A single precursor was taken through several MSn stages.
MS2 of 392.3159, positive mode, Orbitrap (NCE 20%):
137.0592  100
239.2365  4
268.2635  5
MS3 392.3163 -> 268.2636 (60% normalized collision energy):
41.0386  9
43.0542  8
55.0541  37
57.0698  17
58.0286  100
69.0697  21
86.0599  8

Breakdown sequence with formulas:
C24H42NO3+ -(C7H8O2)-> C17H34NO+
What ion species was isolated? [M+H]+
So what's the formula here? C24H41NO3
What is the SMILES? CCCCCCCCCCCCCCCC(=O)NCc1ccc(O)c(OC)c1
Give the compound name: Palvanil
